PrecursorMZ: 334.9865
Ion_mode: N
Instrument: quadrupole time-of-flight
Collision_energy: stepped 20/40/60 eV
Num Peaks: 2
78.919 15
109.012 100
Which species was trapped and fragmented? [M-H]-
So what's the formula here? C14H13BrN2OS
Proposed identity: 3-bromo-N-[2-(phenylsulfanyl)ethyl]pyridine-4-carboxamide
Deduced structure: O=C(NCCSc1ccccc1)c1ccncc1Br
